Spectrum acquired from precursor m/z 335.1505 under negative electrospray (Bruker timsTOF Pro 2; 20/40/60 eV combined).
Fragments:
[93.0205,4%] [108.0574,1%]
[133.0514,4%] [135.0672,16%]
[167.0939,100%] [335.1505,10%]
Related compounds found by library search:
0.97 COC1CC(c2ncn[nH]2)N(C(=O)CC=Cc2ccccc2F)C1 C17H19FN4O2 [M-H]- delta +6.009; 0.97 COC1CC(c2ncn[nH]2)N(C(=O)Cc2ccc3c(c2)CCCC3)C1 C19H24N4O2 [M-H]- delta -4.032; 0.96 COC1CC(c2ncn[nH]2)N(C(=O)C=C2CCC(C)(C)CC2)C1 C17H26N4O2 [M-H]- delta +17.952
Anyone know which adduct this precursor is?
[M-H]-
Which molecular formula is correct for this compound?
C19H20N4O2
Major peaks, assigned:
167.0939 C7H11N4O-; 135.0672 C6H7N4-; 133.0514 C6H5N4-; 93.0205 C3HN4-
Which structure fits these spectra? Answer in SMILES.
COC1CC(c2ncn[nH]2)N(C(=O)Cc2ccc3ccccc3c2)C1
